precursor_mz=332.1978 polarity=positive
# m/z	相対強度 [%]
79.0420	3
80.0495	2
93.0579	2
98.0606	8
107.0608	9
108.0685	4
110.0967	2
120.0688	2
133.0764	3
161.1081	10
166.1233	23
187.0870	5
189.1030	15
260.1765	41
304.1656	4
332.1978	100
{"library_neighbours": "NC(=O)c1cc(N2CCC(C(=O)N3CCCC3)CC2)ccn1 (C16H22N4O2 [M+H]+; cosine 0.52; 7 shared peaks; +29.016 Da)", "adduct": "[M+H]+", "neutral_mass": "331.1896", "candidate_formulas": "C18H25N3O3 (+2.8 ppm), C14H29F3NO2P (+5.2 ppm), C13H26ClN7O (+5.4 ppm), C18H25F4N (-5.4 ppm); 23 CHNOPSFCl formulas within 10 ppm", "formula": "C18H25N3O3", "smiles": "CCOC(=O)c1cnccc1N1CCC(C(=O)N2CCCC2)CC1", "instrument": "Bruker timsTOF Pro 2", "collision_energy": "20/40/60 eV combined", "ccs": "182.6"}
